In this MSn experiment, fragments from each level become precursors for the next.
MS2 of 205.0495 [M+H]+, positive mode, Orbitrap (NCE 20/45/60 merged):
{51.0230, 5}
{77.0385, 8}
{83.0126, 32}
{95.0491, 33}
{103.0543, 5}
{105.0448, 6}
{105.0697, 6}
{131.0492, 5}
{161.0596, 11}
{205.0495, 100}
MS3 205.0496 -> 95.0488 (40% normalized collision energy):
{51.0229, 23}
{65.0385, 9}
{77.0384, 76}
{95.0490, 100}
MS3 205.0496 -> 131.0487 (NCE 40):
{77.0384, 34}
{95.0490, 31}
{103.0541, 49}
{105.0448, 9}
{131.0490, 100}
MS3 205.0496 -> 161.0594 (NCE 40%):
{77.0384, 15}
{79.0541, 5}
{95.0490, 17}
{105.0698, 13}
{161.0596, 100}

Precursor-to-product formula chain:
C11H9O4+ -(C2H2O3)-> C9H7O+
C11H9O4+ -(CO2)-> C10H9O2+
FORMULA: C11H8O4
NAME: 3-methyl-4-oxo-4H-chromene-2-carboxylic acid
SMILES: Cc1c(C(=O)O)oc2ccccc2c1=O
